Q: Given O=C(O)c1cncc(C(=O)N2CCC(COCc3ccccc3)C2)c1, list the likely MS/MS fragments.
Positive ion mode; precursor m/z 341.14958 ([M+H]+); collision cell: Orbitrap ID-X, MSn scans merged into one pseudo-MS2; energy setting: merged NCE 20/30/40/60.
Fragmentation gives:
strong (>30%): 65.03850 91.05413 341.14929
medium (5-30%): 68.04930 84.08067 152.03422 190.12267
weak (<5%): 51.02291 63.02286 80.04929 82.06497 124.03923
